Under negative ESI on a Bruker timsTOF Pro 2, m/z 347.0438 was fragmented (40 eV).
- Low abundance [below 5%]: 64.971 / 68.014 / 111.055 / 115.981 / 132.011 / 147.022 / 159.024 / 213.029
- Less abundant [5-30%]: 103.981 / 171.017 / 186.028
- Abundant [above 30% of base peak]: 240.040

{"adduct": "[M-H]-", "formula": "C12H11F3N4O3S", "smiles": "CN1CCC(c2nc(-c3ccnc(C(F)(F)F)c3)no2)S1(=O)=O"}
